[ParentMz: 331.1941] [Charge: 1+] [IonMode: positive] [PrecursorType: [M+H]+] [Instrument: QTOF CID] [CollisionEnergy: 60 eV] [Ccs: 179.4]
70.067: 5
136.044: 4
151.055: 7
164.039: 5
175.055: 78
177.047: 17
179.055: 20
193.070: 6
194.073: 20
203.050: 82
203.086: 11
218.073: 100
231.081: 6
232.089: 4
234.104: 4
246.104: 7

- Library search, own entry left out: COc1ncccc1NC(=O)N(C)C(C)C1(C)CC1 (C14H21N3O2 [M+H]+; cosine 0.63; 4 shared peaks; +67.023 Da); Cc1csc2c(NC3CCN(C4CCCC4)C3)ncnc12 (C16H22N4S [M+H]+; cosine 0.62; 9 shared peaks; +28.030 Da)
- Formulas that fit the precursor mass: C17H30O4S (+1.0 ppm), C18H23FN4O (+3.7 ppm), C18H31FS2 (+5.2 ppm), C15H29F3O2S (+8.4 ppm); 28 CHNOPSFCl formulas within 10 ppm
- State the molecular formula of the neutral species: C18H23FN4O
- Which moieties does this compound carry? methoxy, tertiary amine, benzene ring, pyrrolidine, pyrimidine, aryl fluoride
- Structure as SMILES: COc1ccc2c(NC3CCN(C4CCCC4)C3)ncnc2c1F
